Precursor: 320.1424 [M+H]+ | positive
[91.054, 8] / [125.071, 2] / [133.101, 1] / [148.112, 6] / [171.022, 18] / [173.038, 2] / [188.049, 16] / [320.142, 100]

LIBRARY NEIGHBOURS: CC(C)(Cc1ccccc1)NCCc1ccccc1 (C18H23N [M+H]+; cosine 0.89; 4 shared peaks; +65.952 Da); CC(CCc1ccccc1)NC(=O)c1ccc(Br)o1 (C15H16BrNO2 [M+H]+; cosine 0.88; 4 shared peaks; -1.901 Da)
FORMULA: C16H21N3O2S
PRECURSOR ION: C16H22N3O2S+
FRAGMENTS: 188.049 C6H10N3O2S+; 171.022 C6H7N2O2S+; 91.054 C7H7+
SMILES: Cc1cc(S(=O)(=O)NC(C)CCc2ccccc2)cnc1N
INSTRUMENT: Orbitrap ID-X
COLLISION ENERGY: 20% (normalized)
